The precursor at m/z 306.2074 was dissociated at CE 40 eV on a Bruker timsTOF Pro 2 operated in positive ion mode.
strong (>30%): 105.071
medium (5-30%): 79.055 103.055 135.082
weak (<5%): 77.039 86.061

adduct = [M+H]+
neutral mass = 305.1991
formula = C18H27NO3
fragments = 135.082 C9H11O+; 105.071 C8H9+; 103.055 C8H7+; 79.055 C6H7+; 77.039 C6H5+
diagnostic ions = 77.039 = phenyl
rdbe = 6
smiles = COCc1cccc(CN2CCOCC2C2CCCC2O)c1
